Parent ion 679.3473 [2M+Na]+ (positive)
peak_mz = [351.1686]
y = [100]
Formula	C19H24N2O3
Fragments	351.1686 C19H24N2NaO3+
Instrument	Bruker timsTOF Pro 2
Collision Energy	40 eV
Ccs	267.5
